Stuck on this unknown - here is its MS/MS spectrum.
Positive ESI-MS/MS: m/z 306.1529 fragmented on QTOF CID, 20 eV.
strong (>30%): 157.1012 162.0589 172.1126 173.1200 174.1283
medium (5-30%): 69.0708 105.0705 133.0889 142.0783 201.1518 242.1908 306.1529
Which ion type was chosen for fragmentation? [M+H]+. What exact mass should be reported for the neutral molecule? 305.1449. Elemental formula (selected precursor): C17H24NO2S+. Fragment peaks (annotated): 174.1283 C12H16N+, 173.1200 C12H15N+, 172.1126 C12H14N+, 162.0589 C6H12NO2S+, 157.1012 C12H13+. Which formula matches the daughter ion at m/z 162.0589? C6H12NO2S+. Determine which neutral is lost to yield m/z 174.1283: C5H8O2S. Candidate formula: C17H23NO2S. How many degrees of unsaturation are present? 7. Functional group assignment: sulfonamide, benzene ring, piperidine, pyrrolidine. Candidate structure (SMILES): Cc1ccc(C23CC2CN(S(=O)(=O)C2(C)CC2C)C3)cc1.
